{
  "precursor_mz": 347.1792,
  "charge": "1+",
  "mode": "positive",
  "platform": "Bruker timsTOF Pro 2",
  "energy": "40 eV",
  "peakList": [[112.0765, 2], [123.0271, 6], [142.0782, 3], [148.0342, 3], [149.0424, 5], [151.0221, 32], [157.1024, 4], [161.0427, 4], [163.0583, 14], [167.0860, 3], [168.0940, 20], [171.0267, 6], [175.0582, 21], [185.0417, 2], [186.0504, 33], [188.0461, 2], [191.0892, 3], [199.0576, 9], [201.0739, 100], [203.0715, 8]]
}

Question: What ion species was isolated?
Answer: [M+H]+
Question: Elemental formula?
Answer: C19H26N2O2S
Question: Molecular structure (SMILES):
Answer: c1(C)ccc(SC2CCCC2)c(C(=O)NC2CCC(=O)N(C)C2)c1
Question: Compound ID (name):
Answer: 2-(cyclopentylsulfanyl)-5-methyl-N-(1-methyl-6-oxopiperidin-3-yl)benzamide
